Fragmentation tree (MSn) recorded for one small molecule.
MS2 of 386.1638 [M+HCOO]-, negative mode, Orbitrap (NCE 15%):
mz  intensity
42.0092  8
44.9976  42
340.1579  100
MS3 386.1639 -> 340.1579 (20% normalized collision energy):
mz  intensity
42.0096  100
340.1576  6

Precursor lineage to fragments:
C19H21FN5O3- -(CH2O2)-> C18H19FN5O-
- Empirical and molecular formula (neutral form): C18H20FN5O
- Please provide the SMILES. CCCn1nnnc1NCc1ccccc1OCc1ccc(F)cc1
